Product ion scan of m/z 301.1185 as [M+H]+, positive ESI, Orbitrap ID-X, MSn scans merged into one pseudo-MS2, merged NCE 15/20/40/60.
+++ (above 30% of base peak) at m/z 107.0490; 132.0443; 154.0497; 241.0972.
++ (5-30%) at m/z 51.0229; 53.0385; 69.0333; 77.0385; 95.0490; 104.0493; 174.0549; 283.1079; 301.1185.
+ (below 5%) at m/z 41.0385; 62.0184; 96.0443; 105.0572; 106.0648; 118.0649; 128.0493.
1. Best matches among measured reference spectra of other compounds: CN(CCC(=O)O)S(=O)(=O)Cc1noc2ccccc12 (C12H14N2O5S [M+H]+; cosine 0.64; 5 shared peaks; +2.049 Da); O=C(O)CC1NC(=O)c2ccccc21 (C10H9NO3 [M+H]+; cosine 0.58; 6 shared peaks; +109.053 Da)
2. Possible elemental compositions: C16H16N2O4 (+0.7 ppm), C9H22ClN4O3P (-1.9 ppm), C12H23F2O2PS (-4.1 ppm); 20 CHNOPSFCl formulas within 5 ppm
3. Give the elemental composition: C16H16N2O4
4. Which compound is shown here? 3-[4-(5-cyclopropyl-1,2-oxazole-3-amido)phenyl]propanoic acid
5. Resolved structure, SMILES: O=C(O)CCc1ccc(NC(=O)c2cc(C3CC3)on2)cc1
